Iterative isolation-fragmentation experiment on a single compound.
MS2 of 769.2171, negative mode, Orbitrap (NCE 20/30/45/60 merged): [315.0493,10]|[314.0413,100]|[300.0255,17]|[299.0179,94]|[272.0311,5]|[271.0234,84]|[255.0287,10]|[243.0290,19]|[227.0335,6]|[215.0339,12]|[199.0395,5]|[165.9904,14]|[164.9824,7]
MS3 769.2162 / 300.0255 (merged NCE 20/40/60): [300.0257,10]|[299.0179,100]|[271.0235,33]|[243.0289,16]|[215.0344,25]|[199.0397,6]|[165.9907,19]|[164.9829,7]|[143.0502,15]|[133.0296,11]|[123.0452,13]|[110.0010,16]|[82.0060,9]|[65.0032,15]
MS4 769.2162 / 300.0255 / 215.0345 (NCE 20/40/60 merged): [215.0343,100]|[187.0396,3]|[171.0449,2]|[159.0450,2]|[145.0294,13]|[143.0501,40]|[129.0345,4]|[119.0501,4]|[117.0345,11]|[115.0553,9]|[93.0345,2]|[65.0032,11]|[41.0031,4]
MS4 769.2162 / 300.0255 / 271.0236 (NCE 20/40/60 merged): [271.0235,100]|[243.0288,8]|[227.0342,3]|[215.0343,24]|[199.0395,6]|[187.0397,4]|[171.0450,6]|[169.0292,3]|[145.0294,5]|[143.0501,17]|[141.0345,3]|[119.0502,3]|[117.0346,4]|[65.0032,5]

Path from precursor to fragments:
C34H41O20-, minus C19H33O13 gives C15H8O7-, minus CHO gives C14H7O6-
Precursor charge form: [M-H]-. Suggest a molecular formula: C34H42O20. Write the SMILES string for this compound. O1C(COC2OC(C)C(O)C(O)C2O)C(O)C(O)C(OC2OC(C)C(O)C(O)C2O)C1Oc1c(-c2ccc(O)cc2)oc2cc(O)c(OC)c(O)c2c1=O.
